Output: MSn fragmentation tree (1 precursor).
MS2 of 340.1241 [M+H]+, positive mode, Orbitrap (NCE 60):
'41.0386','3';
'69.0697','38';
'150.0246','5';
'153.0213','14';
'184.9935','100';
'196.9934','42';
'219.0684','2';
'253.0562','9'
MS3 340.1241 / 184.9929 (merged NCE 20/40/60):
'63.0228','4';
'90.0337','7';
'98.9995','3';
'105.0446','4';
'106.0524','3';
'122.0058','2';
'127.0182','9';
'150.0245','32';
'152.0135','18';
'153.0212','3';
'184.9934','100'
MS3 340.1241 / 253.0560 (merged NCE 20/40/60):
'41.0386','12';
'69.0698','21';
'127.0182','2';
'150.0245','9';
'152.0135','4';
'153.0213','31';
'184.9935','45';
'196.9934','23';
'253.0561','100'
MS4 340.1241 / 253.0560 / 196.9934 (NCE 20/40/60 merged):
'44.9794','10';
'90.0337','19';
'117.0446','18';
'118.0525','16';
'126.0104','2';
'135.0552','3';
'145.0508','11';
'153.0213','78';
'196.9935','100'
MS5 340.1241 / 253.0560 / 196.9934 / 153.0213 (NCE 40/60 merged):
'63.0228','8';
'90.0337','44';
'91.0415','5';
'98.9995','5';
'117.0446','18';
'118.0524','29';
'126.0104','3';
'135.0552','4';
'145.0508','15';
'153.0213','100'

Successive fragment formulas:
C16H23ClN3OS+, minus C9H17NO gives C7H6ClN2S+
C16H23ClN3OS+, minus C4H9NO gives C12H14ClN2S+, minus C4H8 gives C8H6ClN2S+, minus CS gives C7H6ClN2+
Question: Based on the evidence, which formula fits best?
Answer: C16H22ClN3OS
Question: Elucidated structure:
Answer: CC(C)C(=O)NC(=S)Nc1cccc(Cl)c1N1CCCCC1
